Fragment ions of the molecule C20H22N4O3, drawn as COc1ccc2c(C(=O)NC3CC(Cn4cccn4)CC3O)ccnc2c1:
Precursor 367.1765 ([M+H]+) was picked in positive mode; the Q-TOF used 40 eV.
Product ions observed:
158.0607;999 = C10H8NO+, 186.0554;555 = C11H8NO2+, 203.0820;71 = C11H11N2O2+, 79.0550;58 = C6H7+, 253.1343;35 = C16H17N2O+, 160.0742;34 = C10H10NO+, 69.0455;34 = C3H5N2+, 77.0393;28 = C6H5+
Collision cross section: 189.1
